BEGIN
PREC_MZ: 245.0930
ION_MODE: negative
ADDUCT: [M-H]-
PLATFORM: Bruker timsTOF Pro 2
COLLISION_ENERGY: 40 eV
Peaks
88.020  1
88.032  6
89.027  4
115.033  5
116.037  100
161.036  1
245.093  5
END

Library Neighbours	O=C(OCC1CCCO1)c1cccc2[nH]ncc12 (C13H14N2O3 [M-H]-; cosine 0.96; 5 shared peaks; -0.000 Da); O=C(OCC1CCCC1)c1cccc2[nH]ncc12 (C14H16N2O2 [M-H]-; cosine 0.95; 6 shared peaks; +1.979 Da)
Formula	C13H14N2O3
Smiles	O=C(OCC1CCOC1)c1cccc2[nH]ncc12
Name	(oxolan-3-yl)methyl 1H-indazole-4-carboxylate
